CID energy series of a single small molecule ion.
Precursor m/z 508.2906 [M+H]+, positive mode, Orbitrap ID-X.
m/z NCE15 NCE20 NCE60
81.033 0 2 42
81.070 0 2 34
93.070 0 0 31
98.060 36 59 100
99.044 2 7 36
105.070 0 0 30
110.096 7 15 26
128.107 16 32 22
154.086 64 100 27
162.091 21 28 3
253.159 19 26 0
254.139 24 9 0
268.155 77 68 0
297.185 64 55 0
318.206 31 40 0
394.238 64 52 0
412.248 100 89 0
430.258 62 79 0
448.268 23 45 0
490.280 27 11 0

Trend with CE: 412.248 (C25H34NO4+) dominant early, 98.060 (C5H8NO+) dominant late.
{"formula": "C27H41NO8", "np_class": "Fatty acids > Fatty amides > N-acyl amines", "smiles": "CC(=O)OC(C)C=CC(=O)NC1CC(C)C(CC=C(C)C=CC2OC(C)(O)CC3(CO3)C2O)OC1C"}
